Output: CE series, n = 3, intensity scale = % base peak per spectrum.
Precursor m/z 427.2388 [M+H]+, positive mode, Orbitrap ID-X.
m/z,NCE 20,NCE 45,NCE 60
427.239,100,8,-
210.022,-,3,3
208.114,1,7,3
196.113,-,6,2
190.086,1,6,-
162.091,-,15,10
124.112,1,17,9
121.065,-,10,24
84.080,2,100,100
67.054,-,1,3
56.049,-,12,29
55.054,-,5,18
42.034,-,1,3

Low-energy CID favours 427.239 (C25H32FN2O3+), whereas high-energy CID favours 84.080 (C5H10N+).
formula	C25H31FN2O3
smiles	COc1cccc(CC(=O)N2CCC(N3CCC(Oc4ccccc4F)CC3)CC2)c1
